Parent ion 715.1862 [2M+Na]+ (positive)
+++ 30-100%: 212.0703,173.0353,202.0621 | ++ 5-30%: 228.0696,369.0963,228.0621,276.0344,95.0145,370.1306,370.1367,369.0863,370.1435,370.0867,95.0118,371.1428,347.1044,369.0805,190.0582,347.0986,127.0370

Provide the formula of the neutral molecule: C17H18N2O4S. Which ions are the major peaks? 212.0703 C13H10NO2+, 95.0118 C5H3O2+. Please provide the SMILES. O=C(c1ccco1)N1CCc2cc(S(=O)(=O)N3CCCC3)ccc21. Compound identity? 1-(furan-2-carbonyl)-5-(pyrrolidine-1-sulfonyl)-2,3-dihydro-1H-indole. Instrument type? Bruker timsTOF Pro 2. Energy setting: 60 eV. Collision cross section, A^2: 254.1.
